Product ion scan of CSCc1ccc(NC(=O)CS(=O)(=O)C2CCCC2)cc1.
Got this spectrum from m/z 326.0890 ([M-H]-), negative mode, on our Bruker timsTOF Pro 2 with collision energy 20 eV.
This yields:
HIGH (above 30% of base peak): m/z 78.9862 [CH3O2S-]; 147.0485 [C6H11O2S-]
MID (5-30%): m/z 173.0280 [C7H9O3S-]; 326.0907 [C15H20NO3S2-]
Collision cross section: 181.6
